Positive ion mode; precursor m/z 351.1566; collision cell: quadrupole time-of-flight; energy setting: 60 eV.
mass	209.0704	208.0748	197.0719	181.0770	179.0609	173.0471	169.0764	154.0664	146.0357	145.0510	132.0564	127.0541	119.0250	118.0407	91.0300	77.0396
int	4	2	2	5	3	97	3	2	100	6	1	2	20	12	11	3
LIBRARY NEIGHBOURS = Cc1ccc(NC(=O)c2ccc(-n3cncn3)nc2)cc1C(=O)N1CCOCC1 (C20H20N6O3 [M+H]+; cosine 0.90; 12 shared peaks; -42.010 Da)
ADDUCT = [M+H]+
CANDIDATE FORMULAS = C18H18N6O2 (+0.6 ppm), C13H19ClN10 (+3.0 ppm), C10H23ClN10S (-6.6 ppm), C14H23F5O4 (-6.6 ppm), C12H26ClF3N4S (-7.3 ppm); 72 CHNOPSFCl formulas within 10 ppm
FORMULA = C18H18N6O2
PRECURSOR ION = C18H19N6O2+
FRAGMENTS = 209.0704 C13H9N2O+; 181.0770 C12H9N2+; 179.0609 C12H7N2+; 173.0471 C8H5N4O+; 145.0510 C7H5N4+; 119.0250 C6H3N2O+; 91.0300 C5H3N2+
GROUPS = amide; benzene ring; pyridine
NAME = N-[5-(ethylcarbamoyl)-2-methylphenyl]-6-(1H-1,2,4-triazol-1-yl)pyridine-3-carboxamide
SMILES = CCNC(=O)c1ccc(C)c(NC(=O)c2ccc(-n3cncn3)nc2)c1
